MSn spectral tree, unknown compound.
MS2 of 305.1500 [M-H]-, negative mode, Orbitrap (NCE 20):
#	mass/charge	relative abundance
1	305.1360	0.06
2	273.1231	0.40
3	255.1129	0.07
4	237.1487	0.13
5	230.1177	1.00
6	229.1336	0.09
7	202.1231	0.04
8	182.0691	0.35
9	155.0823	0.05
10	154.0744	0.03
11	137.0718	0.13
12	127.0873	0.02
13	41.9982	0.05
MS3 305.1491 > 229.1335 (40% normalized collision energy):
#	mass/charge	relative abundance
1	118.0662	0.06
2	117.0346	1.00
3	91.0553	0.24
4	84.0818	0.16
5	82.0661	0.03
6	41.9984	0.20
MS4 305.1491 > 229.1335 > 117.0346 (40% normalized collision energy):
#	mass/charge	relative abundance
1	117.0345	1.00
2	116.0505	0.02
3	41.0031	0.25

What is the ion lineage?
C16H21N2O4- -(C2H4O3)-> C14H17N2O- -(C6H12N2)-> C8H5O-
{"formula": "C16H22N2O4", "smiles": "COC1(CC(C)C)NC(=O)C(O)(Cc2ccccc2)NC1=O", "name": "Diatretol", "main_family": "Tricholomataceae"}
